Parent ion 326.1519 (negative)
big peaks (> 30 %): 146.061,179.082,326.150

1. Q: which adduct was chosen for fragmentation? [M-H]-
2. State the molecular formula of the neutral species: C18H21N3O3
3. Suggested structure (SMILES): C1(=O)NCC(C(=O)NC23CCCCC2NC(=O)C3)c2ccccc21
4. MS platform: Bruker timsTOF Pro 2
5. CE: 20 eV
6. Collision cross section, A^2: 177.6
